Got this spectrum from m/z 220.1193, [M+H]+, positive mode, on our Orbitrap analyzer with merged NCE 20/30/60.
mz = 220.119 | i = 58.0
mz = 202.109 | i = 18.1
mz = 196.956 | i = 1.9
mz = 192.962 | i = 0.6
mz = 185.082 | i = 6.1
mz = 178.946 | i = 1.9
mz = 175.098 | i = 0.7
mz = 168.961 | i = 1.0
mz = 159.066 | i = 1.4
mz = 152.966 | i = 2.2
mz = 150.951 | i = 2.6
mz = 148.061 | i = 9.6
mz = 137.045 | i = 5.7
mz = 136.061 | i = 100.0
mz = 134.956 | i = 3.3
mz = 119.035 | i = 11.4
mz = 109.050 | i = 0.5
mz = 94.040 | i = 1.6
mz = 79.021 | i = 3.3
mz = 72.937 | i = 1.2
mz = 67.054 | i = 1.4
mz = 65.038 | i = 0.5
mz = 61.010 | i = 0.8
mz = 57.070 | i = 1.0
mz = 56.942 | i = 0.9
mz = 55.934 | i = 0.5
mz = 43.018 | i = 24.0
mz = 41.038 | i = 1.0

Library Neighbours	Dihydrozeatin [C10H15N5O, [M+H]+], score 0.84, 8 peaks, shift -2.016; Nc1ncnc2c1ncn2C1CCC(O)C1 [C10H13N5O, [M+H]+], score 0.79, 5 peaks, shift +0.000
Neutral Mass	219.1120
Candidate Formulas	C10H13N5O (+0.1 ppm), C10H21NS2 (+2.2 ppm)
Formula	C10H13N5O
Np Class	Alkaloids / Pseudoalkaloids
Name	trans-Zeatin
Smiles	CC(=CCNc1ncnc2nc[nH]c12)CO
Reported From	Zea mays, Solanum lycopersicum and others
